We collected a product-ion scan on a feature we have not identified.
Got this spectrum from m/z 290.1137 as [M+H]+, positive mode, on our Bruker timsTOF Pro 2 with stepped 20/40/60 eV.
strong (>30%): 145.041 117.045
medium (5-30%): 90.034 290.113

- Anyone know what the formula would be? C14H15N3O4
- SMILES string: COC1(C(=O)O)CCN(C(=O)c2ccc3[nH]ncc3c2)C1
